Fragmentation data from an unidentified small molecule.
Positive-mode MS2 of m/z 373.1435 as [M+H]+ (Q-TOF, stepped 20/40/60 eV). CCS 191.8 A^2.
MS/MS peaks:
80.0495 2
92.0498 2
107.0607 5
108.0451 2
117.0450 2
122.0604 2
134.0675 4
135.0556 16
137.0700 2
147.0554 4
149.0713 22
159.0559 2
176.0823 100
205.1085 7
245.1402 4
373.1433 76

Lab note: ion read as [M+H]+, so M = 373.1435 - 1.0073 = 372.1362 Da.
Formula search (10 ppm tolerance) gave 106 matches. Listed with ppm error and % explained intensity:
C14H18F2N6O4 +1.2 ppm, 100%
C17H20N6O2S -1.7 ppm, 100%
C19H21ClN4O2 +2.5 ppm, 98%
C19H21ClN4O2 and C14H18F2N6O4 tie on the fragments. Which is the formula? C19H21ClN4O2 (+2.5 ppm, RDBE 11).
Peak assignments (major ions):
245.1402 C13H17N4O+, loss of C6H5ClO
205.1085 C10H13N4O+, loss of C9H9ClO
176.0823 C9H10N3O+, loss of C10H12ClNO
149.0713 C8H9N2O+, loss of C11H13ClN2O
147.0554 C8H7N2O+, loss of C11H15ClN2O
Likely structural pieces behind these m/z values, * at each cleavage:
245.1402 *C1CCN(Cc2nc(N)c3c(C)c(C)oc3n2)C1
176.0823 *Cc1nc(N)c2c(C)c(C)oc2n1
149.0713 *c1nc(*)c2c(C)c(C)oc2n1
147.0554 *c1nc(*)c2c(C)c(C)oc2n1
The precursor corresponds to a C19H21ClN4O2 species with structure Cc1oc2nc(CN3CCC(Oc4cccc(Cl)c4)C3)nc(N)c2c1C.
